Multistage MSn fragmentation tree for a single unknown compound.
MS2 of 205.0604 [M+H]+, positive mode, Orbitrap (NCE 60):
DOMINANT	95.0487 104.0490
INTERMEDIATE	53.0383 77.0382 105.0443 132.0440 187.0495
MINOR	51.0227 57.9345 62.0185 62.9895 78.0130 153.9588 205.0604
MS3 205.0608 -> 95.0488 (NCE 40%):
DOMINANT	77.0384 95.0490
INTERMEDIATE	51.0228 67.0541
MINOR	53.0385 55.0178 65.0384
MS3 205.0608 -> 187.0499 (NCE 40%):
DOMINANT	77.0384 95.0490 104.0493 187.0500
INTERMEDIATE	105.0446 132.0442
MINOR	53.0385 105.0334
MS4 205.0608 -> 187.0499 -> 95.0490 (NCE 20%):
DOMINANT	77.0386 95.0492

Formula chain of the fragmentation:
C10H9N2O3+ -(H2O)-> C10H7N2O2+
Q: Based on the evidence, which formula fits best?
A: C10H8N2O3
Q: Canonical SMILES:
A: O=C(O)c1nn(-c2ccccc2)cc1O
